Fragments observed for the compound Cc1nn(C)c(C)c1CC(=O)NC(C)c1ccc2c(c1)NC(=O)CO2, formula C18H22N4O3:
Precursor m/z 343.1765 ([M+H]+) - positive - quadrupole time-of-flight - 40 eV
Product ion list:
91.0548 | 28 = C7H7+
103.0550 | 23 = C8H7+
106.0656 | 47 = C7H8N+
119.0497 | 62 = C8H7O+
120.0811 | 59 = C8H10N+
123.0922 | 384 = C7H11N2+
131.0496 | 29 = C9H7O+
134.0602 | 23 = C8H8NO+
148.0764 | 213 = C9H10NO+
151.0871 | 27 = C8H11N2O+
168.1136 | 82 = C8H14N3O+
176.0711 | 1000 = C10H10NO2+
343.1782 | 78 = C18H23N4O3+
Ion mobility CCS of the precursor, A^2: 185.7
